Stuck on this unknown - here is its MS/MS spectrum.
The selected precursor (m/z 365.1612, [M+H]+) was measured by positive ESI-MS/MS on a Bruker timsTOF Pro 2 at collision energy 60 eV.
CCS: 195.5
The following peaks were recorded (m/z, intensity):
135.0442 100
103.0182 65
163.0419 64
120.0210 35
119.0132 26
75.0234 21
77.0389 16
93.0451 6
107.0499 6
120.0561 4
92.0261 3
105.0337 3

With [M+H]+ as the ion type, we get M = 365.1612 - 1.0073 = 364.1539.
Against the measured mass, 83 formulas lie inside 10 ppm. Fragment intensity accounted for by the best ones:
C13H20N10OS -0.8 ppm, 100%
C20H20N4O3 +1.1 ppm, 100%
C17H21FN4O4 -2.1 ppm, 100%
C18H25N2O4P -3.5 ppm, 100%
C14H21N8O2P +3.9 ppm, 100%
Rather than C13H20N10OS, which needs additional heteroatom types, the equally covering C20H20N4O3 is selected (+1.1 ppm, RDBE 13).
Reading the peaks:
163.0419 C12H5N+, loss of C8H16N3O3
135.0442 C8H7O2+, loss of C12H14N4O
120.0561 C6H6N3+, loss of C14H15NO3
119.0132 C7H3O2+, loss of C13H18N4O
107.0499 C7H7O+, loss of C13H14N4O2
103.0182 C7H3O+, loss of C13H18N4O2
77.0389 C6H5+, loss of C14H16N4O3; phenyl
75.0234 C6H3+, loss of C14H18N4O3
Hit: methyl 4-(4-{[1,2,4]triazolo[4,3-a]pyridin-3-yl}piperidine-1-carbonyl)benzoate, C20H20N4O3, COC(=O)c1ccc(C(=O)N2CCC(c3nnc4ccccn34)CC2)cc1
